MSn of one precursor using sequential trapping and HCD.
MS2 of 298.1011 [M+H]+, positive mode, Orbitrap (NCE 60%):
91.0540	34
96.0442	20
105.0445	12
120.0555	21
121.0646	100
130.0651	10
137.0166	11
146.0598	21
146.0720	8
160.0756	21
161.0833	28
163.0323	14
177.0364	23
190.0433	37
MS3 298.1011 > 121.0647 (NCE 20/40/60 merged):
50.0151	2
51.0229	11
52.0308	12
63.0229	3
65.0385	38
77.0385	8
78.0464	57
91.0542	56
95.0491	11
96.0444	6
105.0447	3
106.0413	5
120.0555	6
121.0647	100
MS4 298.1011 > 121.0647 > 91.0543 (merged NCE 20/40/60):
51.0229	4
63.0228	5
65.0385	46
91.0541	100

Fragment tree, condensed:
C16H16N3OS+ -(C8H7N3S)-> C8H9O+ -(CH2O)-> C7H7+
{"formula": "C16H15N3OS", "smiles": "COc1cccc(Cc2csc(Nc3ccccn3)n2)c1"}
